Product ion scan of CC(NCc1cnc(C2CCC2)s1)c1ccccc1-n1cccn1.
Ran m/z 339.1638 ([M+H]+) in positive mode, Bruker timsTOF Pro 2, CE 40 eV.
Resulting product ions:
[91.0549  4 C7H7+, 93.0452  4, 103.0548  6 C8H7+, 118.0661  8 C8H8N+, 119.0733  10 C8H9N+, 124.0222  27 C6H6NS+, 135.0269  13 C8H7S+, 144.0816  13, 152.0536  18 C8H10NS+, 156.0688  19 C10H8N2+, 171.0922  100 C11H11N2+]
Ion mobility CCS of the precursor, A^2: 184.1
